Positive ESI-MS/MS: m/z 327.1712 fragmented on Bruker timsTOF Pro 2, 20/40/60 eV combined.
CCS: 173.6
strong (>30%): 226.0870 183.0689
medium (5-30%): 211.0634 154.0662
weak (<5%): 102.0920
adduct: [M+H]+
neutral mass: 326.1630
precursor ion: C19H23N2O3+
fragments: 226.0870 C14H12NO2+, 211.0634 C13H9NO2+, 183.0689 C12H9NO+, 154.0662 C11H8N+, 102.0920 C5H12NO+
formula: C19H22N2O3
rdbe: 10
groups: amide; alcohol; methoxy; aniline nitrogen; benzene ring; piperidine
smiles: COc1cccc(Nc2ccccc2C(=O)N2CCC(O)CC2)c1
